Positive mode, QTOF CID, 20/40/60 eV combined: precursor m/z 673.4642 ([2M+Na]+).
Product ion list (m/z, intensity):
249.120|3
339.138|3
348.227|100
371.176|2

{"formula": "C17H31N3O3"}
